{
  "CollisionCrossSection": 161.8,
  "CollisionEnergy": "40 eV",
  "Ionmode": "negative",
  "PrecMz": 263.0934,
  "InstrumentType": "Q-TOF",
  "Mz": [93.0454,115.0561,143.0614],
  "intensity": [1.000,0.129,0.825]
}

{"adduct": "[M-H]-", "candidate_formulas": "C7H16N6O3S (+0.8 ppm), C15H12N4O (-1.6 ppm), C14H16O5 (+3.4 ppm); 22 CHNOPSFCl formulas within 10 ppm", "formula": "C15H12N4O", "fragments": "143.0614 C9H7N2-, 93.0454 C5H5N2-", "smiles": "O=C(Nc1ccncc1)c1c[nH]nc1-c1ccccc1"}
